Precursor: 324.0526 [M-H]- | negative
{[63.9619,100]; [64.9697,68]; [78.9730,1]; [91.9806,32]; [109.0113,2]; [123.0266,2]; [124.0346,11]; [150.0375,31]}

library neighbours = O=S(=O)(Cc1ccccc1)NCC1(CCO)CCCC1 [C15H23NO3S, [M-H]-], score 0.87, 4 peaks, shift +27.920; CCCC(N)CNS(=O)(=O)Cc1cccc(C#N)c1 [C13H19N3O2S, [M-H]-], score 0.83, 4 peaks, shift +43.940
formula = C15H16FNO2S2
precursor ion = C15H15FNO2S2-
groups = sulfonamide; benzene ring; thiophene; aryl fluoride
smiles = c1cc(CS(=O)(=O)NCC2(c3cccs3)CC2)ccc1F
instrument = Orbitrap ID-X
collision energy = NCE 60
